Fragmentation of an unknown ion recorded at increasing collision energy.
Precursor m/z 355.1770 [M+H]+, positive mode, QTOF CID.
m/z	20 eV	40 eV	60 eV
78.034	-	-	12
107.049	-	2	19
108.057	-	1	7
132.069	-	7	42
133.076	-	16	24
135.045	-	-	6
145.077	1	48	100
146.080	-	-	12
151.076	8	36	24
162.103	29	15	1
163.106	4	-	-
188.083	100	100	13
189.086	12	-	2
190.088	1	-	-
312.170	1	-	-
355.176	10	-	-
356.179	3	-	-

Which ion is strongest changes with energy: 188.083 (C10H10N3O+) at the low end, 145.077 (C9H9N2+) at the high end.
Give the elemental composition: C19H22N4O3. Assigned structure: c1c(CCNC(=O)NCc2ccc(OC)c(OC)c2)nc2ccccn12. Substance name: 1-[(3,4-dimethoxyphenyl)methyl]-3-(2-{imidazo[1,2-a]pyridin-2-yl}ethyl)urea.
